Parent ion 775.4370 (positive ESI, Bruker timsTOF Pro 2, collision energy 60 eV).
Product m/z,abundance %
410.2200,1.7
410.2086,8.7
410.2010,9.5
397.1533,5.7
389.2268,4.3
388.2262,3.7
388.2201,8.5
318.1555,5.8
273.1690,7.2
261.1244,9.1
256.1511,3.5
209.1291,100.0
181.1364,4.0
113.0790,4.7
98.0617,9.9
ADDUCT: [2M+H]+
NEUTRAL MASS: 387.2158
FORMULA: C21H29N3O4
PRECURSOR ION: C42H59N6O8+
FRAGMENTS: 261.1244 C14H17N2O3+, 209.1291 C11H17N2O2+, 98.0617 C5H8NO+
RDBE: 9
SMILES: CC(Cc1ccc(NC(=O)C2CCCN(C(=O)N3CCCC3)C2)cc1)C(=O)O
